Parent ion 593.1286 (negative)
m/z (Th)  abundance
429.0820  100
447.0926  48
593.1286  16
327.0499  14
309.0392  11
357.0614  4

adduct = [M-H]-
neutral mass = 594.1373
formula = C30H26O13
fragments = 447.0926 C21H19O11-, 429.0820 C21H17O10-, 327.0499 C17H11O7-
neutral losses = C9H6O2 (a coumaroyl unit) to 447.0926
np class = Shikimates and Phenylpropanoids / Flavonoids / Flavones
name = Orientin-2''-O-p-trans-coumarate
smiles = O=C(C=Cc1ccc(O)cc1)OC1C(c2c(O)cc(O)c3c(=O)cc(-c4ccc(O)c(O)c4)oc23)OC(CO)C(O)C1O
reported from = Trigonella foenum-graecum
instrument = Orbitrap ID-X
collision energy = 20% (normalized)
